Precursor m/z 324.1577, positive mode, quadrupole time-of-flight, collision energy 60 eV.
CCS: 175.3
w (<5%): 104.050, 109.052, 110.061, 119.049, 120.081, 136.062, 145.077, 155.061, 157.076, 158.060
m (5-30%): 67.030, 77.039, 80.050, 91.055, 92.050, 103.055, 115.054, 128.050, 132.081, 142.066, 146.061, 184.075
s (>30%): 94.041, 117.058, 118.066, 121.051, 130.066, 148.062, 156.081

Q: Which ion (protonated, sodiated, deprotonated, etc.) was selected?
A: [M+H]+
Q: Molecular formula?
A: C16H17N7O
Q: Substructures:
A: lactam; aniline nitrogen; pyridine
Q: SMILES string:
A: CN1C(=O)CC(CNc2nccn3cnnc23)C1c1cccnc1
